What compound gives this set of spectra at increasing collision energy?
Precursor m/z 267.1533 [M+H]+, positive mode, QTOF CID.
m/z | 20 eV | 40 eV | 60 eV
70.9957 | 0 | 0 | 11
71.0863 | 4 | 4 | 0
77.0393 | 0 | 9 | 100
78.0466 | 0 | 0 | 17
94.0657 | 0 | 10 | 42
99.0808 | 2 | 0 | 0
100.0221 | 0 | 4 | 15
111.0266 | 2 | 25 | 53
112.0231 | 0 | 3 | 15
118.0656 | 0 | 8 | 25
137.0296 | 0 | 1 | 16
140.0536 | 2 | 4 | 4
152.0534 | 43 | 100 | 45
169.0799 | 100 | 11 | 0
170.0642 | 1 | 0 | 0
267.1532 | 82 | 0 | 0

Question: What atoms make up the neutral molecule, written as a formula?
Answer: C14H22N2OS
Question: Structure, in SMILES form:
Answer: CCC(CC)C(=O)N1CCCC1c1csc(C)n1
Question: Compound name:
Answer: 2-ethyl-1-[2-(2-methyl-1,3-thiazol-4-yl)pyrrolidin-1-yl]butan-1-one
